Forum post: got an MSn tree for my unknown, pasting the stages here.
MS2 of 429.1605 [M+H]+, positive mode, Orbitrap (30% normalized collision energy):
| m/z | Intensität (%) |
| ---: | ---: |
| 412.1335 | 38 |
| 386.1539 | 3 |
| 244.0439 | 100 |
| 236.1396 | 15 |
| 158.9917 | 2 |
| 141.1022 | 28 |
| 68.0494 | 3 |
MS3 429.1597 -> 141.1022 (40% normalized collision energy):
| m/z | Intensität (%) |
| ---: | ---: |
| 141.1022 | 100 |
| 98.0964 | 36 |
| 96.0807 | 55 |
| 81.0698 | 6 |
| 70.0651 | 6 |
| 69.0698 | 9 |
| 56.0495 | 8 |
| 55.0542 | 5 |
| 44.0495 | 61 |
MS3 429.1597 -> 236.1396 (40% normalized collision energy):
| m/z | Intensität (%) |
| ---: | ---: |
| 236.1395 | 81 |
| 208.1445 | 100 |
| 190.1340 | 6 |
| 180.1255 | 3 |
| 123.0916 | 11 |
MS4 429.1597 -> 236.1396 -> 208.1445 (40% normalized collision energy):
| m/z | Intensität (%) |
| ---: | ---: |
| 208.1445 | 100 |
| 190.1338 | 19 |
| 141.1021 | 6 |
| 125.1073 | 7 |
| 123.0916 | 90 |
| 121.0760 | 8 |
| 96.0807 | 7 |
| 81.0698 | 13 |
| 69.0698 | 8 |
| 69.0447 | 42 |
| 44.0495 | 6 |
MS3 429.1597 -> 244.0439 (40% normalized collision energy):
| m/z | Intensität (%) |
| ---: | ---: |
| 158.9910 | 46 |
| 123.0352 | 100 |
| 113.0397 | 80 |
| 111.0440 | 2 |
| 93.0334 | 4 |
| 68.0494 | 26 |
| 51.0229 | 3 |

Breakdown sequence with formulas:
C18H26FN4O5S+ -(C11H13FN2O4S)-> C7H13N2O+
C18H26FN4O5S+ -(C6H8FNO3S)-> C12H18N3O2+ -(CO)-> C11H18N3O+
C18H26FN4O5S+ -(C8H15N3O2)-> C10H11FNO3S+
formula: C18H25FN4O5S
smiles: NC(=O)N1CCCC(CNC(=O)C2CC(O)CN2S(=O)(=O)c2ccc(F)cc2)C1
